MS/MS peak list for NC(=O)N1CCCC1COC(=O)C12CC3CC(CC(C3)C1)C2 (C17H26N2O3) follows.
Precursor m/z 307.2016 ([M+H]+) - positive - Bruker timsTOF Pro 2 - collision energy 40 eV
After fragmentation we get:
135.1177 (100, C10H15+), 127.0873 (26, C6H11N2O+), 84.0811 (6, C5H10N+), 107.0860 (2, C8H11+), 93.0702 (2, C7H9+)
